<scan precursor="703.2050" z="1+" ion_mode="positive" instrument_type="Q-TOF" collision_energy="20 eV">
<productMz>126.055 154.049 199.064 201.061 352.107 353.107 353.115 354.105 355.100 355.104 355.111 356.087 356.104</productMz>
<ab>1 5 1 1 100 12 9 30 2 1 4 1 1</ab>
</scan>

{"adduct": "[2M+H]+", "formula": "C16H18ClN3O4", "precursor_ion": "C32H37Cl2N6O8+", "fragments": "352.107 C16H19ClN3O4+", "rdbe": "9", "groups": "amide; imide; benzene ring; aryl chloride", "name": "N-(2-chloro-5-propanamidophenyl)-3-(2,5-dioxopyrrolidin-1-yl)propanamide", "smiles": "C(CN1C(=O)CCC1=O)C(=O)Nc1cc(NC(=O)CC)ccc1Cl"}
